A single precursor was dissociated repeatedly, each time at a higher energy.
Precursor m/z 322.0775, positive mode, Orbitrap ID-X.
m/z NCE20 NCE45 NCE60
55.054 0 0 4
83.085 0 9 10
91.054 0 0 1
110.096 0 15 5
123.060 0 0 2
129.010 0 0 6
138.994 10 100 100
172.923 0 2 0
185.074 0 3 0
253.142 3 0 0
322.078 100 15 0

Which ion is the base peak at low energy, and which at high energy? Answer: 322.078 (C15H17ClN3OS+) and 138.994 (C7H4ClO+), respectively.
ADDUCT	[M+H]+
FORMULA	C15H16ClN3OS
SMILES	O=C(Nc1nnc(C2CCCCC2)s1)c1ccc(Cl)cc1
